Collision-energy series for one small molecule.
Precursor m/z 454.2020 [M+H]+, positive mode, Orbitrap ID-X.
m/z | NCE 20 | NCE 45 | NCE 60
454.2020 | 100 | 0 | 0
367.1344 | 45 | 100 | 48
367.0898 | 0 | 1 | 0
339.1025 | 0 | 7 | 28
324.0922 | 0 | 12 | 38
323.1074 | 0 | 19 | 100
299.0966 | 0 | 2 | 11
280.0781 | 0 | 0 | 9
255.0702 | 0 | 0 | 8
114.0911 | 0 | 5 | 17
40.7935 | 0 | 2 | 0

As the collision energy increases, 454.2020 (C22H28N7O2S+) gives way to 323.1074 (C16H15N6S+) as the dominant ion.
- Formula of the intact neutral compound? C22H27N7O2S
- Which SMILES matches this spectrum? c1(-c2ccnc(Nc3ccnn3C)n2)cc2c(s1)C(C)(C)N(CCN1CCOCC1)C2=O
